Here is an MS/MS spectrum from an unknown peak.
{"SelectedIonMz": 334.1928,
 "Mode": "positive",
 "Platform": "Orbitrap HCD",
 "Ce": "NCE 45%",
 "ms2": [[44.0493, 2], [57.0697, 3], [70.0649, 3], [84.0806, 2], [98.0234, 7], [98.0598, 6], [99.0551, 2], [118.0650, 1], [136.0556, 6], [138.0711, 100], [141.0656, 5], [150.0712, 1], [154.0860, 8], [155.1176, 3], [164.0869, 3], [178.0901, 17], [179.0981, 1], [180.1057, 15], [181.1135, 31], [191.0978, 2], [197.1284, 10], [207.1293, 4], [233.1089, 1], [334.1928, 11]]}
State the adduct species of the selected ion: [M+H]+
Assigned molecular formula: C18H24FN3O2
Can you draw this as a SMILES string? c1cc(F)ccc1N1CCN(C2CC(=O)N(CC(C)C)C2=O)CC1
